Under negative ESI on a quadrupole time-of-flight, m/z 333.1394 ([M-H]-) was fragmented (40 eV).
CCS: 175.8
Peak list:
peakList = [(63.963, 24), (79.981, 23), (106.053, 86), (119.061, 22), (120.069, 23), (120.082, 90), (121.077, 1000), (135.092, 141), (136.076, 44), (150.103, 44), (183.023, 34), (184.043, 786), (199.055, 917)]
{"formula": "C16H22N4O2S", "smiles": "CN(C)c1cccc(S(=O)(=O)N2CCC(c3ncc[nH]3)CC2)c1"}
